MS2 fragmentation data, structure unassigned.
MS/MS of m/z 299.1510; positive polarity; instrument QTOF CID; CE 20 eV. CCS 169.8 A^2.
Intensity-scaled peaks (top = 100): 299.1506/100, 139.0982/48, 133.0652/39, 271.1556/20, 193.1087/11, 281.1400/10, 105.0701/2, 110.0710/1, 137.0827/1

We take [M+H]+, so the intact neutral weighs 299.1510 - 1.0073 = 298.1437 Da.
10 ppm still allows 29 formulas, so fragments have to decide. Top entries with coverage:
C13H19FN4O3 -1.3 ppm, 100%
C16H18N4O2 +2.5 ppm, 100%
C14H23N2O3P -3.0 ppm, 100%
C15H23ClN2O2 -3.6 ppm, 100%
Parsimony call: C16H18N4O2 (+2.5 ppm, RDBE 10) beats C13H19FN4O3, which covers the fragments equally but needs more heteroatom kinds.
Main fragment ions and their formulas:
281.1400 C16H17N4O+, loss of water (H2O)
271.1556 C15H19N4O+, loss of carbon monoxide (CO)
193.1087 C9H13N4O+, loss of C7H6O
139.0982 C6H11N4+, loss of C10H8O2
133.0652 C9H9O+, loss of C7H10N4O
Fragments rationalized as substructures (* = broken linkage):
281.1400 *c1ccccc1CCC(*)C(=O)N1CCC(c2nnc[nH]2)C1
193.1087 *CC(*)C(=O)N1CCC(c2nnc[nH]2)C1
139.0982 *N1CCC(c2nnc[nH]2)C1
133.0652 *C1CCc2ccccc2O1
Assigned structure O=C(C1CCc2ccccc2O1)N1CCC(c2nnc[nH]2)C1; molecular formula C16H18N4O2.
